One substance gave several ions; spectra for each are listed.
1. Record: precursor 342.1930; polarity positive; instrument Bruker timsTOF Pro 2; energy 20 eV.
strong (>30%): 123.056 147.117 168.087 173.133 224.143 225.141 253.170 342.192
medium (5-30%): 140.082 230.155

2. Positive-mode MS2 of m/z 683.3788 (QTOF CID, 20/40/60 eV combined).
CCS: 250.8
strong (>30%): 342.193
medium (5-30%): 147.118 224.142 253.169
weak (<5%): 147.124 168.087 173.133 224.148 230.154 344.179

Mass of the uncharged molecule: 341.1857 from 342.1930 as [M+H]+; 341.1858 from 683.3788 as [2M+H]+.
Q: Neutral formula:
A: C18H23N5O2
Q: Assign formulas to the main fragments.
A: from the [M+H]+ precursor, 230.155 C15H20NO+; 168.087 C6H10N5O+; 147.117 C11H15+
Q: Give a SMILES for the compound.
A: CC(C)Cc1ccc(CC(=O)N2CC(n3cc(C(N)=O)nn3)C2)cc1
Q: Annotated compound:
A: 1-(1-{2-[4-(2-methylpropyl)phenyl]acetyl}azetidin-3-yl)-1H-1,2,3-triazole-4-carboxamide
